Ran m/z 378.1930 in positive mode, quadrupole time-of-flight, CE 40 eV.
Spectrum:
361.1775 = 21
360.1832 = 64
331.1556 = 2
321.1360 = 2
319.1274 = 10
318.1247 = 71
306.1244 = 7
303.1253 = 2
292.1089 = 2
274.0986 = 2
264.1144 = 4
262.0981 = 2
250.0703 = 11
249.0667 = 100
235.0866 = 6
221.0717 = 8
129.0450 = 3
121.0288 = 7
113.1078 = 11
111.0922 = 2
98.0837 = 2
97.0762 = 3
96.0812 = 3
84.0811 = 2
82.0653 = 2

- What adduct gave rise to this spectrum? [M+H]+
- Major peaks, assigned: 360.1832 C21H22N5O+; 318.1247 C19H16N3O2+; 306.1244 C18H16N3O2+; 264.1144 C16H14N3O+; 249.0667 C15H9N2O2+; 221.0717 C14H9N2O+; 113.1078 C6H13N2+; 97.0762 C5H9N2+
- Annotation, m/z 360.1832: C21H22N5O+
- Which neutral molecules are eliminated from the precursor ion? H2O (water) to 360.1832
- Neutral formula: C21H23N5O2
- Functional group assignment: amide; primary amine; tertiary amine; benzene ring; piperazine; pyrimidine
- Molecular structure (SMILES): CN1CCN(C(=O)c2ccc(-n3cnc4ccccc4c3=O)cc2)C(CN)C1
- Name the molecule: 3-{4-[2-(aminomethyl)-4-methylpiperazine-1-carbonyl]phenyl}-3,4-dihydroquinazolin-4-one
